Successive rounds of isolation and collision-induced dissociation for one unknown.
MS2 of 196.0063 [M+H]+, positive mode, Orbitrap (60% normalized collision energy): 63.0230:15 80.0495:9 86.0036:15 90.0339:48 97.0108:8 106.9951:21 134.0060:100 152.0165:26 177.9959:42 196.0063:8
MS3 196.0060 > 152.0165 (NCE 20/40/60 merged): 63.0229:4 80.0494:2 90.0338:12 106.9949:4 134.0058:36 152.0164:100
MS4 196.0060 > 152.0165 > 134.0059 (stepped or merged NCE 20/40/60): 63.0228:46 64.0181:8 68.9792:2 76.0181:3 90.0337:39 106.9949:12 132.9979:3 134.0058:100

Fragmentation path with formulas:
C8H6NO3S+ -(CO2)-> C7H6NOS+ -(H2O)-> C7H4NS+
{"formula": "C8H5NO3S", "smiles": "c1cc2cc(C(=O)O)sc2c(=O)[nH]1"}
